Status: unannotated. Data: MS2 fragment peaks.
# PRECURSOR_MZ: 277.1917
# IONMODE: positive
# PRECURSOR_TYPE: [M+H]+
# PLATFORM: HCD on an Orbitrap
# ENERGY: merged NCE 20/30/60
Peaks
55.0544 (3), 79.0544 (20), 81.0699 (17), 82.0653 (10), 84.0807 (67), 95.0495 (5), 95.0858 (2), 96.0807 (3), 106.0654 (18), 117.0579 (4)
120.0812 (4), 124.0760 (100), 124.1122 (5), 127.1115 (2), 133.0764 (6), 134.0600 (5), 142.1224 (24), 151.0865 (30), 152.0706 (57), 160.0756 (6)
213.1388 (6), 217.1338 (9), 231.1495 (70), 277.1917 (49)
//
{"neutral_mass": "276.1838", "precursor_ion": "C16H25N2O2+", "fragments": "231.1495 C14H19N2O+, 152.0706 C8H10NO2+, 151.0865 C8H11N2O+, 124.0760 C7H10NO+, 84.0807 C5H10N+", "neutral_losses": "C2H6O (ethanol) to 231.1495", "formula": "C16H24N2O2", "rdbe": "6", "groups": "amide, pyridine", "smiles": "c1c(C)cnc(C(=O)NC2CCCCC2OCC)c1C"}
